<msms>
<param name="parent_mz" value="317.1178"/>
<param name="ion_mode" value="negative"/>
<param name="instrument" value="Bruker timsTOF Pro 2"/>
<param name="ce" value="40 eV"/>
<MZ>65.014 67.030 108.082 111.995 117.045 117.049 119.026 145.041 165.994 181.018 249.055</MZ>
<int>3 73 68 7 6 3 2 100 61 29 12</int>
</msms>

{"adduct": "[M-H]-", "formula": "C16H19ClN4O", "smiles": "CC(NC(=O)c1ccnn1C1CCCC1)c1ccc(Cl)cn1", "name": "N-[(1S)-1-(5-chloropyridin-2-yl)ethyl]-1-cyclopentyl-1H-pyrazole-5-carboxamide"}
